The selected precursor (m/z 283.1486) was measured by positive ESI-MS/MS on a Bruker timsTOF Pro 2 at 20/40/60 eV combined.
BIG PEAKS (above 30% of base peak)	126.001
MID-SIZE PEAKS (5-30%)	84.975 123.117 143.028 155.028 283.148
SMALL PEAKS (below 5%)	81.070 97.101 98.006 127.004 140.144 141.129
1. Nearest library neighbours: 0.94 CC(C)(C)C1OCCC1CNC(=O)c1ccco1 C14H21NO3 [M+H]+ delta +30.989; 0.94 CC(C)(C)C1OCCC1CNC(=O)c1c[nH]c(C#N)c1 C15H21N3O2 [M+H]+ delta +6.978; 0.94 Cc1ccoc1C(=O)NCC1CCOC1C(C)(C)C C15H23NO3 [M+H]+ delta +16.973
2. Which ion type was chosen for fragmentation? [M+H]+
3. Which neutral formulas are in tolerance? C7H22N8S2 (+1.6 ppm), C12H27O3PS (-1.9 ppm), C14H19F5 (+2.2 ppm), C14H22N2O2S (+4.0 ppm), C12H24FO4P (+6.0 ppm); 22 CHNOPSFCl formulas within 10 ppm
4. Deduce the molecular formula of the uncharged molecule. C14H22N2O2S
5. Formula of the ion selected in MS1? C14H23N2O2S+
6. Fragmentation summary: 155.028 C6H7N2OS+, 143.028 C5H7N2OS+, 126.001 C5H4NOS+, 123.117 C9H15+
7. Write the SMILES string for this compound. C1(CNC(=O)c2csnc2C)CCOC1C(C)(C)C
